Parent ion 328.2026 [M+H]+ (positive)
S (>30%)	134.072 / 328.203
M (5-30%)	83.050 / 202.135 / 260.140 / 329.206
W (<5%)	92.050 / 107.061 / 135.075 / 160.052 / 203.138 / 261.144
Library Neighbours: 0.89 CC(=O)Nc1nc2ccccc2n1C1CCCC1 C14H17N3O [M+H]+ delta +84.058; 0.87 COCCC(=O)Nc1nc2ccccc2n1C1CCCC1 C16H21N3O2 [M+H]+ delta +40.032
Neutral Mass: 327.1947
Formula: C19H25N3O2
Fragments: 260.140 C14H18N3O2+, 202.135 C12H16N3+, 134.072 C7H8N3+, 83.050 C5H7O+
Smiles: O=C(CC1CCOCC1)Nc1nc2ccccc2n1C1CCCC1
Instrument: Bruker timsTOF Pro 2
Collision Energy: stepped 20/40/60 eV
Ccs: 183.8
